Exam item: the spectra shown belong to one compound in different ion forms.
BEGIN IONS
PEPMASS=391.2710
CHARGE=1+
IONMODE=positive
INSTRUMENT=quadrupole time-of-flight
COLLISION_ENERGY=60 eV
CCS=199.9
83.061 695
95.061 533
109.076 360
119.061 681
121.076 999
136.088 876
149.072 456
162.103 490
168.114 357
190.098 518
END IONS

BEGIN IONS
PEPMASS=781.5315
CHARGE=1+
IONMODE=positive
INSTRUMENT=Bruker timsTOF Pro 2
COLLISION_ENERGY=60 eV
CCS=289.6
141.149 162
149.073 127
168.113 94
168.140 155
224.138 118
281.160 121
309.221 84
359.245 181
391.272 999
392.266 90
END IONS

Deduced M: 390.2637 from 391.2710 as [M+H]+, 390.2621 from 781.5315 as [2M+H]+.
Proposed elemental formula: C21H34N4O3. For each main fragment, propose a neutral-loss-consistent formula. from the [M+H]+ precursor, 136.088 C7H10N3+; 121.076 C7H9N2+; 119.061 C7H7N2+; 95.061 C5H7N2+; 83.061 C4H7N2+. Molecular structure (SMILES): COCCN1C(=O)CC(C(=O)N(C)C2CCC(C)(C)CC2)C1c1nccn1C.
